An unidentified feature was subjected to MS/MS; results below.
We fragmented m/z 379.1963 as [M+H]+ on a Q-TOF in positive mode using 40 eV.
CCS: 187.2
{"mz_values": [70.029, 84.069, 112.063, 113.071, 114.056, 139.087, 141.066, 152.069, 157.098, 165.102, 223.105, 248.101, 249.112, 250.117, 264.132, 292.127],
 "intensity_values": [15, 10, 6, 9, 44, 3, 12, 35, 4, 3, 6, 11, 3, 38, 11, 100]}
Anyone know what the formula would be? C16H25F3N4O3. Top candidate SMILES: O=C1C(N2CCN(C(=O)N3CCOCC3)CC2)CCCN1CC(F)(F)F. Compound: 3-[4-(morpholine-4-carbonyl)piperazin-1-yl]-1-(2,2,2-trifluoroethyl)piperidin-2-one.
